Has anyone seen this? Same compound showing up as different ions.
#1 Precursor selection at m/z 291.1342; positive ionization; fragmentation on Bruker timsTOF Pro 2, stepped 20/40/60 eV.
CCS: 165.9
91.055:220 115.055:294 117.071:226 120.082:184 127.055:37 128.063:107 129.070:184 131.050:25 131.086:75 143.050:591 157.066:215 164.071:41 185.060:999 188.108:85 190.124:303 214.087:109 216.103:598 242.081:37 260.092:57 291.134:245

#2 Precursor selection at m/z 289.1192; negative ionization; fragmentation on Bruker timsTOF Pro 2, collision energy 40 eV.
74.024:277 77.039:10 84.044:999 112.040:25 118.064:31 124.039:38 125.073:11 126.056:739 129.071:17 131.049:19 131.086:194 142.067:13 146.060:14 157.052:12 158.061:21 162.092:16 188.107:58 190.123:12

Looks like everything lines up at 290.1269 from 291.1342 as [M+H]+; 290.1265 from 289.1192 as [M-H]- neutral.
Question: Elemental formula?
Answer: C15H18N2O4
Question: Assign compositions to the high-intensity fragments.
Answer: from the [M-H]- precursor, 188.107 C12H14NO-; 131.086 C10H11-; 126.056 C6H8NO2-; 84.044 C4H6NO-; 74.024 C2H4NO2-
Question: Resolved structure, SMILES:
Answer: CN1C(=O)CCC(C(=O)NCC(=O)O)C1c1ccccc1
